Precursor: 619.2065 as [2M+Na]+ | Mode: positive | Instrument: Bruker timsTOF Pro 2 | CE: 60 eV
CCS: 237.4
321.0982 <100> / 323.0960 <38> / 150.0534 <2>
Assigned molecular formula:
C14H19ClN2O3
Canonical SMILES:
COc1cc(Cl)ccc1CNC(=O)NCC1CCCO1
